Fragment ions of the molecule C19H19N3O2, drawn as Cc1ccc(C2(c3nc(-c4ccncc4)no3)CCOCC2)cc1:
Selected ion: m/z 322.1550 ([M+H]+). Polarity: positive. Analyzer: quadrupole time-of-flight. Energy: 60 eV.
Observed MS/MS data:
78.034 ... 5 [C5H4N+]
79.042 ... 9 [C5H5N+]
91.055 ... 6 [C7H7+]
105.045 ... 86 [C6H5N2+]
115.055 ... 10 [C9H7+]
117.071 ... 18 [C9H9+]
121.040 ... 100 [C6H5N2O+]
130.078 ... 5 [C10H10+]
CCS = 187.4
